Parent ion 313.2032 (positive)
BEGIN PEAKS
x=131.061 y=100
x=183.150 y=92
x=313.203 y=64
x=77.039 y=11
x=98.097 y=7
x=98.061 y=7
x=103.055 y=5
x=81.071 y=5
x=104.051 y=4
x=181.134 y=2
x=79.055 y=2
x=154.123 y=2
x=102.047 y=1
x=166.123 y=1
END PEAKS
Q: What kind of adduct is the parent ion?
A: [M+H]+
Q: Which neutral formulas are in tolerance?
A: C18H24N4O (+2.9 ppm), C8H25FN10S (-2.9 ppm), C13H30FN2O3P (-6.0 ppm); 19 CHNOPSFCl formulas within 10 ppm
Q: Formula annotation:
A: C18H24N4O
Q: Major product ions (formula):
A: 183.150 C10H19N2O+; 131.061 C8H7N2+; 98.097 C6H12N+; 98.061 C5H8NO+; 77.039 C6H5+
Q: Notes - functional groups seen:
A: lactam; tertiary amine; benzene ring; piperidine; pyrazole
Q: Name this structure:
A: 1-({1-[(1H-indazol-6-yl)methyl]piperidin-2-yl}methyl)pyrrolidin-2-one
Q: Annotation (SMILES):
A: O=C1CCCN1CC1CCCCN1Cc1ccc2cn[nH]c2c1
Q: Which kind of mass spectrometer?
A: Bruker timsTOF Pro 2
Q: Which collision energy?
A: stepped 20/40/60 eV
Q: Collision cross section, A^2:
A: 175.6
